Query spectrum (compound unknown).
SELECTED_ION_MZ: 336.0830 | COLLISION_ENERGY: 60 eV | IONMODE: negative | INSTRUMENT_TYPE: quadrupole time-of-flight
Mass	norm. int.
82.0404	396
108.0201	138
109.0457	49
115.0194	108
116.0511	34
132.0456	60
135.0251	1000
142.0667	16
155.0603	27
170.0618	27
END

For [M-H]- the neutral molecule weighs 336.0830 + 1.0073 = 337.0903.
Taking C15H16FN3O3S from the 84 candidates at 10 ppm (+1.9 ppm error, RDBE 9).
Here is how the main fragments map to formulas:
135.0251 C8H4FO-, loss of C7H11N3O2S
132.0456 C8H6NO-, loss of C7H9FN2O2S
115.0194 C8H3O-, loss of C7H12FN3O2S
108.0201 C4H2N3O-, loss of C11H13FO2S
82.0404 C3H4N3-, loss of C12H11FO3S
Fragment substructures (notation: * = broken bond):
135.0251 *C(=O)Cc1ccccc1F
132.0456 *NC(=O)Cc1ccccc1*
115.0194 *C(=O)Cc1ccccc1*
108.0201 *C(=O)Nc1ccnn1*
Identity: N-[1-(1,1-dioxo-1lambda6-thiolan-3-yl)-1H-pyrazol-5-yl]-2-(2-fluorophenyl)acetamide, C15H16FN3O3S, structure c1(NC(=O)Cc2ccccc2F)ccnn1C1CCS(=O)(=O)C1.
